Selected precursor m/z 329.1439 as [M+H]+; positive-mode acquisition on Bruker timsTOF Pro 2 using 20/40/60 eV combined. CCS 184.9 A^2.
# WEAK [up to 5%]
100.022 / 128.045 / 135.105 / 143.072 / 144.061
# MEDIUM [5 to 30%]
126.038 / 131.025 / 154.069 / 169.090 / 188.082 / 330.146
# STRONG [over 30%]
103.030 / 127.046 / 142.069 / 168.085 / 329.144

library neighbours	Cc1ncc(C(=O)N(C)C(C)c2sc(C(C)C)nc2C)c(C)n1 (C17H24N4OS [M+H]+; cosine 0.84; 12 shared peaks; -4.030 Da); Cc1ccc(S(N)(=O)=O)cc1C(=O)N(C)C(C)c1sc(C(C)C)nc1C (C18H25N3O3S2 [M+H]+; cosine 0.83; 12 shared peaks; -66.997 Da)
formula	C17H20N4OS
groups	amide; nitrile; pyridine; thiazole
smiles	Cc1nc(C(C)C)sc1C(C)N(C)C(=O)c1ccc(C#N)cn1
